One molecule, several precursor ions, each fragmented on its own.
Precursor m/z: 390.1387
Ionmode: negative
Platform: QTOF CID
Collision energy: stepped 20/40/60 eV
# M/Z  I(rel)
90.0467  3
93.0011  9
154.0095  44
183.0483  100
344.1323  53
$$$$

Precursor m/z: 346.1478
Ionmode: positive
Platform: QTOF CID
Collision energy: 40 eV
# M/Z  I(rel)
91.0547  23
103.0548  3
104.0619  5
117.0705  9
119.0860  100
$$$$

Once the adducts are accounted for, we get 345.1405 from 390.1387 as [M+HCOO]-, 345.1405 from 346.1478 as [M+H]+.
Q: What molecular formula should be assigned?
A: C19H23NO3S
Q: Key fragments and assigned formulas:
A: from the [M+H]+ precursor, 119.0860 C9H11+; 117.0705 C9H9+; 104.0619 C8H8+; 103.0548 C8H7+; 91.0547 C7H7+
Q: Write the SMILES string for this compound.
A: CCc1ccc(CNC(=O)Cc2cccc(S(=O)(=O)CC)c2)cc1
Q: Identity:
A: 2-[3-(ethanesulfonyl)phenyl]-N-[(4-ethylphenyl)methyl]acetamide
